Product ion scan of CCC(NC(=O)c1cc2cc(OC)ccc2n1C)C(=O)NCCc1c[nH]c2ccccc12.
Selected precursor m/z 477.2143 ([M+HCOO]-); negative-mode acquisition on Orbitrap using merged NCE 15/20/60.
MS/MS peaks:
high, >30%: 127.0502,431.2061 | mid, 5-30%: 41.9980,113.0347,145.0395,159.0915,160.0755 | low, <5%: 44.9976,99.0555,144.0443,147.0314,270.1233
